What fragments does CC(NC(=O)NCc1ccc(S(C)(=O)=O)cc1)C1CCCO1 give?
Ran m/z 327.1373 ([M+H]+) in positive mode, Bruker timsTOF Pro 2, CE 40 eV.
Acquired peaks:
70.0649:3[C4H8N+] 79.0545:5[C6H7+] 81.0703:16[C6H9+] 98.0970:15[C6H12N+] 99.0808:100[C6H11O+] 107.0496:34[C7H7O+] 116.1076:43[C6H14NO+] 169.0323:10[C8H9O2S+]
Ion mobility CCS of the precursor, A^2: 177.2
